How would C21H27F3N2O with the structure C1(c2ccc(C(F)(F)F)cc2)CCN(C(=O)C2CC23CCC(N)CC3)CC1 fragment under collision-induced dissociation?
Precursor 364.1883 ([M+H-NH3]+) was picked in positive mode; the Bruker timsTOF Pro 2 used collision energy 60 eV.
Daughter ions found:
Abundant, >30%: [116.0623, 159.0400, 165.0526]
Less abundant, 5-30%: [275.1337, 337.0699]
Collision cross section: 212.4
